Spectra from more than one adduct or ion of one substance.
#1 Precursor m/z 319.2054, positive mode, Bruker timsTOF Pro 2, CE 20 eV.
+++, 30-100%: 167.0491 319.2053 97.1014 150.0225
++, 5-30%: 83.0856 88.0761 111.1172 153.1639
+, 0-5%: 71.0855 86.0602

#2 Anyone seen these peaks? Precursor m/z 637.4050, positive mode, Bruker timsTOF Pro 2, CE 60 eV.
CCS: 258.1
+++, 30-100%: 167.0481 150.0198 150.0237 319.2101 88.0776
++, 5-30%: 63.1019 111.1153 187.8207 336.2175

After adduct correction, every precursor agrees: 318.1981 from 319.2054 as [M+H]+; 318.1989 from 637.4050 as [2M+H]+.
Formula	C15H30N2O3S
Fragments	from the [M+H]+ precursor, 150.0225 C4H8NO3S+, 111.1172 C8H15+, 97.1014 C7H13+, 88.0761 C4H10NO+, 83.0856 C6H11+
Smiles	CCC(C)(C)C1CCC(NS(=O)(=O)N2CCOCC2)CC1
